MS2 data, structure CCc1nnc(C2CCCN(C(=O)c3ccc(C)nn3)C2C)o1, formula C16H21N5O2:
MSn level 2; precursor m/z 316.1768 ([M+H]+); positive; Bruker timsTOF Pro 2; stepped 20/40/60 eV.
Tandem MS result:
79.055 : 3;
81.071 : 3;
93.045 : 3;
95.061 : 3;
121.041 : 4;
153.103 : 31;
179.119 : 57;
191.094 : 2;
218.130 : 3;
242.141 : 5;
260.151 : 3;
316.177 : 100
